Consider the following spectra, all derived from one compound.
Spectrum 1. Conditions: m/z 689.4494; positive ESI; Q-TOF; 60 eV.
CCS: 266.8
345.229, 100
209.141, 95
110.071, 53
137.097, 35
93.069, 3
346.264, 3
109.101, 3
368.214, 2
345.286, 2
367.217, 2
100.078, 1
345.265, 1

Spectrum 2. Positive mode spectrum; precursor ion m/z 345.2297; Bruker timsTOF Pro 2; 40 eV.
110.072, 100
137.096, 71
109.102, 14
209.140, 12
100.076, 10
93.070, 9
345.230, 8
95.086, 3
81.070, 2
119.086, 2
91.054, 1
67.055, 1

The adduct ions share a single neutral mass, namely 344.2211 from 689.4494 as [2M+H]+; 344.2224 from 345.2297 as [M+H]+.
formula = C19H28N4O2
fragments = from the [2M+H]+ precursor, 345.229 C19H29N4O2+, 209.141 C10H17N4O+, 137.097 C9H13O+, 110.071 C5H8N3+, 93.069 C7H9+
smiles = COC1CC(c2nnc3n2CCC3)N(C(=O)C=C2CCC(C)CC2)C1
